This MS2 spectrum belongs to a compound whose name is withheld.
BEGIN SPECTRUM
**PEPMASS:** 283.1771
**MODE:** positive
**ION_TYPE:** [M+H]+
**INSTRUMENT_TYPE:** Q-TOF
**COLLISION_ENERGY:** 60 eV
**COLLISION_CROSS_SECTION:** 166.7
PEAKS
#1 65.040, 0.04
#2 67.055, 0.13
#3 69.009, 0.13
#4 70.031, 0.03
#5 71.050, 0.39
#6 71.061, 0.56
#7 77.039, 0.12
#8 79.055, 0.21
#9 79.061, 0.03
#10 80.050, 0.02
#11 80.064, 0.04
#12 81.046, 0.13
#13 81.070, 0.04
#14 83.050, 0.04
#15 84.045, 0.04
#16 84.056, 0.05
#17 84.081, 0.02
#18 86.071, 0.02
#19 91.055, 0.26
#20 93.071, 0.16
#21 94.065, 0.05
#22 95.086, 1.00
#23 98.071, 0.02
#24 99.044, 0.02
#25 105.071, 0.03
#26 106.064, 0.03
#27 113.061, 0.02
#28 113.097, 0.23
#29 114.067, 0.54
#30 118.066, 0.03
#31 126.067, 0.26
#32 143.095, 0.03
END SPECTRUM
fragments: 126.067 C5H8N3O+, 114.067 C4H8N3O+, 95.086 C7H11+, 91.055 C7H7+, 71.050 C4H7O+
formula: C13H22N4O3
rdbe: 5
groups: amide
smiles: CCC1OCCCC1C(=O)NCc1nc(N(C)C)no1
name: N-{[3-(dimethylamino)-1,2,4-oxadiazol-5-yl]methyl}-2-ethyloxane-3-carboxamide
